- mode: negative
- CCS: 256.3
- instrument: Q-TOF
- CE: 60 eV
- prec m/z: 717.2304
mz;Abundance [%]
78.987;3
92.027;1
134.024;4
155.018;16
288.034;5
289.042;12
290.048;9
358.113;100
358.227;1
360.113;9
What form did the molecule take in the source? [2M-H]-. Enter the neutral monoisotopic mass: 359.1191. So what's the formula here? C19H21NO4S. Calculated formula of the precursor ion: C38H41N2O8S2-. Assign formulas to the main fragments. 358.113 C19H20NO4S-, 290.048 C14H12NO4S-, 288.034 C14H10NO4S-, 155.018 C7H7O2S-, 134.024 C7H4NO2-. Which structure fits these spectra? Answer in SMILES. CS(=O)(=O)c1cccc(C(=O)Nc2cccc(OC3CCCC3)c2)c1. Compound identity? N-[3-(cyclopentyloxy)phenyl]-3-methanesulfonylbenzamide.
